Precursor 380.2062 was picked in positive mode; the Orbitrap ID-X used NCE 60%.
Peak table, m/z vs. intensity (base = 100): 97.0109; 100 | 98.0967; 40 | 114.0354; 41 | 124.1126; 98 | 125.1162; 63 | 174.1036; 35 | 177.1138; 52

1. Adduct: [M+Na]+
2. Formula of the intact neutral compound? C19H27N5O2
3. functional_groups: amide; pyrrolidine; pyrazole
4. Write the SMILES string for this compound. CC(C(=O)N1CCC(COc2ccc(C(C)(C)C)nn2)C1)n1cccn1
